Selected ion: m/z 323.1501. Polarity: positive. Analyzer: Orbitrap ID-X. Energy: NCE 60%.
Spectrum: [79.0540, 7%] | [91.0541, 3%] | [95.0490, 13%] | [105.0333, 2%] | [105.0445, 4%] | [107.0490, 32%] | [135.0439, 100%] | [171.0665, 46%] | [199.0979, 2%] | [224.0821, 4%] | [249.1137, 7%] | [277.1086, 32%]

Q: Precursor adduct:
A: [M+H]+
Q: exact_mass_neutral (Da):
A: 322.1430
Q: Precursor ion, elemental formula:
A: C18H19N4O2+
Q: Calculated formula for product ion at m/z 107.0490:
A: C7H7O+
Q: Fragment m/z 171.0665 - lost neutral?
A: C9H12O2
Q: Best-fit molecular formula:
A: C18H18N4O2
Q: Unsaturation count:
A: 12
Q: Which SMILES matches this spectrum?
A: COc1ccccc1C(=O)Nc1cccn2nc(C3CCC3)nc12
Q: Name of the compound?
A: N-{2-CYCLOBUTYL-[1,2,4]TRIAZOLO[1,5-A]PYRIDIN-8-YL}-2-METHOXYBENZAMIDE
